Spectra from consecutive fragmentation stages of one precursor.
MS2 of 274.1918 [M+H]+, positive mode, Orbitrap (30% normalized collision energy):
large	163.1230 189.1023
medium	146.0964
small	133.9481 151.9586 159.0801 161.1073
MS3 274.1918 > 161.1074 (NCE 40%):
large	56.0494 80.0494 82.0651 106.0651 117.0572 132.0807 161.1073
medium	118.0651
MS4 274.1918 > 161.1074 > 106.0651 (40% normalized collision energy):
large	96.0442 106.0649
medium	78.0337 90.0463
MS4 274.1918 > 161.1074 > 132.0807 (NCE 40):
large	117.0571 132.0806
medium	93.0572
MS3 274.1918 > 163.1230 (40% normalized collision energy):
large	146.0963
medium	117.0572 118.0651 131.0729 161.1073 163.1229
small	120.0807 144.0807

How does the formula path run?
C16H24N3O+ -(C6H11NO)-> C10H13N2+ -(C3H5N)-> C7H8N+
C16H24N3O+ -(C6H11NO)-> C10H13N2+ -(CH3N)-> C9H10N+
C16H24N3O+ -(C6H9NO)-> C10H15N2+
formula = C16H23N3O
smiles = O=C(NC1CCCC1)N1CCC(c2ccccn2)CC1
